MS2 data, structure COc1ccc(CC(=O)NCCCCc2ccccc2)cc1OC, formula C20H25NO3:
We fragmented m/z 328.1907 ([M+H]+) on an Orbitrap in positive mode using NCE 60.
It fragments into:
91.054	86	C7H7+
107.049	7	C7H7O+
108.057	5	C7H8O+
135.044	2	C8H7O2+
136.052	2	C8H8O2+
151.075	100	C9H11O2+
